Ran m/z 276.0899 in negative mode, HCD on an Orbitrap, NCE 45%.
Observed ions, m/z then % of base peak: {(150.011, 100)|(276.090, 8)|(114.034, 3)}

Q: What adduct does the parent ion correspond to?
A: [M-H]-
Q: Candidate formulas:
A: C12H12FN5O2 (-1.2 ppm), C14H16ClN3O (-3.7 ppm), C11H19NO5S (-4.4 ppm), C6H18Cl2FN7 (-4.7 ppm); 15 CHNOPSFCl formulas within 5 ppm
Q: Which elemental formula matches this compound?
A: C14H16ClN3O
Q: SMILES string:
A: O=C(NCC1CCNC1)c1cc2cc(Cl)ccc2[nH]1
